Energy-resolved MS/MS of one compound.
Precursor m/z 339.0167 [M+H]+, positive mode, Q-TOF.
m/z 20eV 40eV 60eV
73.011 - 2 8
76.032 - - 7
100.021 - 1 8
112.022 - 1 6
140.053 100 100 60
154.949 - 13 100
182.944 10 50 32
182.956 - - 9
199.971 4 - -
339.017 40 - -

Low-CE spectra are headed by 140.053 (C7H10NS+); high-CE spectra are headed by 154.949 (C6H4Br+).
{"fragments": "182.944 C7H4BrO+, 154.949 C6H4Br+, 140.053 C7H10NS+", "formula": "C14H15BrN2OS", "smiles": "Cc1csc(C(C)CNC(=O)c2ccccc2Br)n1"}
